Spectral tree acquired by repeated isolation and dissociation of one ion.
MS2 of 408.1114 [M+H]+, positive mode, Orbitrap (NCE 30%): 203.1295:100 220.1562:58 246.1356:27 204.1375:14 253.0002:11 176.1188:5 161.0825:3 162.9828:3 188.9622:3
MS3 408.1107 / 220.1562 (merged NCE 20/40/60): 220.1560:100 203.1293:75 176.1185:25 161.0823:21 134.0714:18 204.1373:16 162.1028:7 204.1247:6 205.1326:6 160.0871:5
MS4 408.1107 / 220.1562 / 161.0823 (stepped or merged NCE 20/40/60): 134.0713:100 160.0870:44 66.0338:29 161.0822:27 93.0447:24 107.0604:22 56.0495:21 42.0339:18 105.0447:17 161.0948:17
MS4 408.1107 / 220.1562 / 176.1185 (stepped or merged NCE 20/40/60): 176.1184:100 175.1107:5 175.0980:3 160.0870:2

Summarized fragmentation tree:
C17H20Cl2N7O+, minus C6H2Cl2N2O gives C11H18N5+, minus C3H9N gives C8H9N4+
C17H20Cl2N7O+, minus C6H2Cl2N2O gives C11H18N5+, minus CH4N2 gives C10H14N3+
{"formula": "C17H19Cl2N7O", "class": "Organoheterocyclic compounds / Pyrazolopyridines", "smiles": "Cc1nn(C)c2nc(NNC(=O)Nc3cc(Cl)nc(Cl)c3)cc(C(C)C)c12"}
